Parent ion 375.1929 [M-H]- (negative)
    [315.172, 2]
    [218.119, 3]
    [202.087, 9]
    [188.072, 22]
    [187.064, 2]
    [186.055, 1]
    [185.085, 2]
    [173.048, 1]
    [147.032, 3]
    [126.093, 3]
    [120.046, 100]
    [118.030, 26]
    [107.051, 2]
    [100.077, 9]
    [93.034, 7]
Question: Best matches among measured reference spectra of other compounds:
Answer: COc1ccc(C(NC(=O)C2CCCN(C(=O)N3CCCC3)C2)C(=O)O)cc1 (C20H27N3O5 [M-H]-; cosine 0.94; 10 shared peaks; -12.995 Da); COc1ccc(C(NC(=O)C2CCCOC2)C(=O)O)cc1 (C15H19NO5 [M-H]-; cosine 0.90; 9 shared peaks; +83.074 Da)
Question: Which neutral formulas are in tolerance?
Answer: C12H30ClFN6O4 (+0.2 ppm), C20H28N2O5 (+0.9 ppm), C17H32ClF3O3 (+2.6 ppm); 61 CHNOPSFCl formulas within 10 ppm
Question: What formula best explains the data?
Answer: C20H28N2O5
Question: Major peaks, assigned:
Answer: 188.072 C11H10NO2-, 120.046 C7H6NO-, 118.030 C7H4NO-
Question: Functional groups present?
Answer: carboxylic acid, amide, methoxy, benzene ring, piperidine
Question: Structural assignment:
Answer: COc1ccc(C(NC(=O)C2CCCN(C(=O)C(C)(C)C)C2)C(=O)O)cc1
Question: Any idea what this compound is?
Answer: 2-{[1-(2,2-dimethylpropanoyl)piperidin-3-yl]formamido}-2-(4-methoxyphenyl)acetic acid
Question: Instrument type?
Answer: Bruker timsTOF Pro 2
Question: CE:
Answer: 60 eV
Question: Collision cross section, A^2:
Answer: 202.2
